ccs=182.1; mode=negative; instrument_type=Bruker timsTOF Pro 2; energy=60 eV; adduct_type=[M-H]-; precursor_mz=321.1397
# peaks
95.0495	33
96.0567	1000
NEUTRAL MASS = 322.1463
CANDIDATE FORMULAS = C15H22N4O2S (+2.0 ppm), C11H22N4O7 (-5.8 ppm), C10H22F4N4OS (+6.0 ppm); 38 CHNOPSFCl formulas within 10 ppm
FORMULA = C15H22N4O2S
SMILES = Cc1nc(C)n(C(C)CNS(=O)(=O)c2ccc(C)c(C)c2)n1
